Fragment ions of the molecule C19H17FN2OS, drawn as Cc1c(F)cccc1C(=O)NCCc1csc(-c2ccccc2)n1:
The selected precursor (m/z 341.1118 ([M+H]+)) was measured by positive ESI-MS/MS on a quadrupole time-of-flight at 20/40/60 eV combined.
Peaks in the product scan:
83.029: 11
85.011: 7
109.045: 84 [C7H6F+]
137.040: 100 [C8H6FO+]
188.054: 42
341.113: 62 [C19H18FN2OS+]
